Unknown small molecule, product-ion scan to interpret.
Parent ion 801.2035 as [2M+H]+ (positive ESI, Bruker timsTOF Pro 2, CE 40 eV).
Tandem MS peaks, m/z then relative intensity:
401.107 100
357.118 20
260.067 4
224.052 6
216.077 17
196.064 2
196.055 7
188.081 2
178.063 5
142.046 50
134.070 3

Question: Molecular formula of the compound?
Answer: C19H14F2N4O4
Question: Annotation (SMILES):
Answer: O=C(Nc1ccc(-c2noc(=O)[nH]2)cc1)C1CC(=O)N(c2ccc(F)cc2F)C1
Question: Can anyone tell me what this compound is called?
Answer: 1-(2,4-difluorophenyl)-5-oxo-N-[4-(5-oxo-4,5-dihydro-1,2,4-oxadiazol-3-yl)phenyl]pyrrolidine-3-carboxamide
